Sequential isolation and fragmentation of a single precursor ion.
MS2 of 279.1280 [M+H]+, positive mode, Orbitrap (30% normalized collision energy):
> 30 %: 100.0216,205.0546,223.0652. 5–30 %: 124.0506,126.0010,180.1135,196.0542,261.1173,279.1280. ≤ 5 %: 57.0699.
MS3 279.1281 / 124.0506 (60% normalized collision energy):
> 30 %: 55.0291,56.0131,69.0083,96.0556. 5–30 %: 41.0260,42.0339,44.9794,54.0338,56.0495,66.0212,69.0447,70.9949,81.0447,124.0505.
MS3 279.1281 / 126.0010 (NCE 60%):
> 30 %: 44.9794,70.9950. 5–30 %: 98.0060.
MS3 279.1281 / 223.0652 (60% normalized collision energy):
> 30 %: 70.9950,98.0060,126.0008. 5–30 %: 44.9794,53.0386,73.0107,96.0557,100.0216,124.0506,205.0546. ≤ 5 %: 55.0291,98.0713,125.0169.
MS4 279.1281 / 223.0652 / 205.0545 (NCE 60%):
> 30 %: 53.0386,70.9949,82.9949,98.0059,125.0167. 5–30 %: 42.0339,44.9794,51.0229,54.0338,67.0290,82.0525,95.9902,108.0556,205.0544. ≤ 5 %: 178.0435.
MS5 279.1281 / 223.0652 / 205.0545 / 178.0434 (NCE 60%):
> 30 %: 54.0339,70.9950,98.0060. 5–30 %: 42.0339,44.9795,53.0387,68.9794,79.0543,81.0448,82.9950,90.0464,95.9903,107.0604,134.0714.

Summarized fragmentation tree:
C13H19N4OS+, minus C8H13NS gives C5H6N3O+
C13H19N4OS+, minus C8H15N3 gives C5H4NOS+
C13H19N4OS+, minus C4H8 gives C9H11N4OS+, minus H2O gives C9H9N4S+, minus CHN gives C8H8N3S+
{"formula": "C13H18N4OS", "smiles": "CCC(C)n1nc(NC(=O)c2scnc2C)cc1C"}
